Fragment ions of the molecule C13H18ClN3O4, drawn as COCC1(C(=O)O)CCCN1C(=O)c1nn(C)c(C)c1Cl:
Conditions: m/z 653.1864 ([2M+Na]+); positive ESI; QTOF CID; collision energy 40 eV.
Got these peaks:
data = {338.0875: (100, "C13H18ClN3NaO4+"), 197.0110: 10, 136.0785: 5, 136.0728: (6, "C6H11NNaO+")}
